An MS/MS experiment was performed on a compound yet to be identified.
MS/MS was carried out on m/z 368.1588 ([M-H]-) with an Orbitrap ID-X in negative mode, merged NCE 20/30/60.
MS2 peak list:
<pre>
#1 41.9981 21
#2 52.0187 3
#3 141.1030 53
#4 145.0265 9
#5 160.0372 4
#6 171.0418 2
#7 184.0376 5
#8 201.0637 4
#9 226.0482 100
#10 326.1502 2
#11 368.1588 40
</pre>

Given [M-H]-, one obtains M = 368.1588 + 1.0073 = 369.1661 Da.
Of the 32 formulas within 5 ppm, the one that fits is C18H22F3N3O2 (-0.9 ppm, RDBE 8).
Fragment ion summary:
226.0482 C11H7F3NO-, loss of C7H14N2O
201.0637 C9H8F3N2-, loss of C9H13NO2
184.0376 C9H5F3N-, loss of C9H16N2O2
160.0372 C7H5F3N-, loss of C11H16N2O2
145.0265 C7H4F3-, loss of C11H17N3O2
141.1030 C7H13N2O-, loss of C11H8F3NO
52.0187 C3H2N-, loss of C15H19F3N2O2
41.9981 CNO-, loss of C17H21F3N2O; cyanate
Portions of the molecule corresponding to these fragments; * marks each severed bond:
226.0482 *C1CC(=O)N(c2cccc(C(F)(F)F)c2)C1
160.0372 *N(*)c1cccc(C(F)(F)F)c1
145.0265 *c1cccc(C(F)(F)F)c1
141.1030 *NC(=O)CCC1CCNC1
So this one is N-{5-oxo-1-[3-(trifluoromethyl)phenyl]pyrrolidin-3-yl}-3-(pyrrolidin-3-yl)propanamide, C18H22F3N3O2, with SMILES O=C(CCC1CCNC1)NC1CC(=O)N(c2cccc(C(F)(F)F)c2)C1.
